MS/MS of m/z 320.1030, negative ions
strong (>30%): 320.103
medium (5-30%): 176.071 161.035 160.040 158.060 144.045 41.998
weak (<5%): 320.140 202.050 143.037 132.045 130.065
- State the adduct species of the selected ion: [M-H]-
- Predicted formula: C18H15N3O3
- Identify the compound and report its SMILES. c1(C(=O)Nc2ccc(C(N)=O)cc2)cc(=O)n(C)c2ccccc12
- Which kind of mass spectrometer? Orbitrap ID-X
- Energy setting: stepped or merged NCE 20/45/60
